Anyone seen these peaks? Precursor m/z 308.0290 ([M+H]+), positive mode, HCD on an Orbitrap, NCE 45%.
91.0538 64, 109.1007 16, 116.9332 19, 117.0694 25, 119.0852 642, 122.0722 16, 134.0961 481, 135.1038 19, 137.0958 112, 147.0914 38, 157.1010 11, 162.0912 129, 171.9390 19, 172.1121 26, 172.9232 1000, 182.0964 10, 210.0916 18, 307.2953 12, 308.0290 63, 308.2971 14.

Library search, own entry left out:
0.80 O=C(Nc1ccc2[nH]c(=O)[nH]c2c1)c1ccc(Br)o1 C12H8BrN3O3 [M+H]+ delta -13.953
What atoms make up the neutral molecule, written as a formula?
C14H14BrNO2
Fragmentation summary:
172.9232 C5H2BrO2+, 134.0961 C9H12N+, 119.0852 C9H11+
Unsaturation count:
8
In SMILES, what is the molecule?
Cc1cc(C)c(NC(=O)c2ccc(Br)o2)c(C)c1
Compound:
5-bromo-N-mesityl-2-furamide
